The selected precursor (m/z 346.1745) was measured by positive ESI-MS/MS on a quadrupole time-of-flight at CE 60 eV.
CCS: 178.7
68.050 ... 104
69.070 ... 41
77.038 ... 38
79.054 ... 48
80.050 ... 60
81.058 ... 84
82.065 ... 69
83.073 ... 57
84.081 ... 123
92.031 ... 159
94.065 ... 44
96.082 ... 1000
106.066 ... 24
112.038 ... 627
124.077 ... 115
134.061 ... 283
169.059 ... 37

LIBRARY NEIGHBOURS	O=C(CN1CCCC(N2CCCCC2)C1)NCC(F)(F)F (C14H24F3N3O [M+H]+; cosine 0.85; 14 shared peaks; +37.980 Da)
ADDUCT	[M+H]+
FORMULA	C16H22F3N3O2
DIAGNOSTIC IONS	84.081 = tetrahydropyridinium (piperidine type)
SMILES	COc1cccc(NC2CCN(CC(=O)NCC(F)(F)F)CC2)c1
